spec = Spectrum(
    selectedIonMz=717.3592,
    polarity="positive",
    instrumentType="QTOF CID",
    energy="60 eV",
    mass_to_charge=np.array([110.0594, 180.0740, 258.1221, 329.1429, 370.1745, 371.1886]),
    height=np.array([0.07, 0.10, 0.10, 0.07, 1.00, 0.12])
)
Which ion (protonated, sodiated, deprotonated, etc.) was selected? [2M+Na]+. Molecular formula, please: C18H25N3O4. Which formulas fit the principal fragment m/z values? 370.1745 C18H25N3NaO4+; 258.1221 C12H17N3NaO2+; 110.0594 C6H8NO+. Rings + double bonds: 8. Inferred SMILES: Cc1noc(C)c1CN(Cc1c(C)noc1C)C(=O)COCC1CC1. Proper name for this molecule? 2-(cyclopropylmethoxy)-N,N-bis[(3,5-dimethyl-1,2-oxazol-4-yl)methyl]acetamide.
